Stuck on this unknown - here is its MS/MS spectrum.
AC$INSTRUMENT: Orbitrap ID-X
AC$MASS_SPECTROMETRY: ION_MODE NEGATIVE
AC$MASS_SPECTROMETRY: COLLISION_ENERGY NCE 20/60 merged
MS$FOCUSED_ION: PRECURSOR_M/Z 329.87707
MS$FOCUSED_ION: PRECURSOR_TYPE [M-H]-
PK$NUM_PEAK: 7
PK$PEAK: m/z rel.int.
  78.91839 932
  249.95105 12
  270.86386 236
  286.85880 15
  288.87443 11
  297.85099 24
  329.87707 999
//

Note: [M-H]- assumed; M = 329.87707 + 1.0073 = 330.8843 Da.
Allowing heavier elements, C10H7Br2NO2 fits at 0.0 ppm (RDBE 7).
Main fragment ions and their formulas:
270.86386 C8H3Br2N-, loss of C2H3O2
78.91839 Br-, loss of C10H6BrNO2; bromide
State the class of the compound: Organoheterocyclic compounds / Indoles and derivatives
What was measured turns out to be COC(=O)c1c[nH]c2cc(Br)c(Br)cc12, i.e. C10H7Br2NO2.
